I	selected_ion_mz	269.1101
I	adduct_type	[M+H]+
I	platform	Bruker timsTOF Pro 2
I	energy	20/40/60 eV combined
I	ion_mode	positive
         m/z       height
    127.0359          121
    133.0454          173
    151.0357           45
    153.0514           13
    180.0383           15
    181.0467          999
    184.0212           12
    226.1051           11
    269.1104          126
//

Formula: C13H14F2N2O2
Smiles: CCN1C(=O)NC2CC1(C)Oc1c(F)cc(F)cc12
Name: 10-ethyl-4,6-difluoro-9-methyl-8-oxa-10,12-diazatricyclo[7.3.1.0,2,7]trideca-2,4,6-trien-11-one
